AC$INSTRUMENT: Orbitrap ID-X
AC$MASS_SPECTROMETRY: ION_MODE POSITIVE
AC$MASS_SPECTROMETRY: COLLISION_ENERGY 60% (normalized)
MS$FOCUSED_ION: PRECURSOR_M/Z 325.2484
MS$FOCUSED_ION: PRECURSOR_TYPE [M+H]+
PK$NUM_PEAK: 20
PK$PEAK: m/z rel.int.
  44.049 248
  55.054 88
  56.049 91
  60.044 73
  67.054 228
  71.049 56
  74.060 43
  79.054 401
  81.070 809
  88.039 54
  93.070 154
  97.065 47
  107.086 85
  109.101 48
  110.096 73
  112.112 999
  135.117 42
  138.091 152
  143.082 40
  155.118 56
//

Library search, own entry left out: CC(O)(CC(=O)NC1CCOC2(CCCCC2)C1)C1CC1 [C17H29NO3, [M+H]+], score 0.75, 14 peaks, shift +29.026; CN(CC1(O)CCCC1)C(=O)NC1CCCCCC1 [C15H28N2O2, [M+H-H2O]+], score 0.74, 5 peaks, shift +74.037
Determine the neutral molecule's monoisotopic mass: 324.2413
Deduce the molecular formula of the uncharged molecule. C18H32N2O3
Key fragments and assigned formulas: 112.112 C7H14N+; 81.070 C6H9+; 79.054 C6H7+
Write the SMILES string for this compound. CN(CC1(O)CCCC1)C(=O)NC1CCOC2(CCCCC2)C1
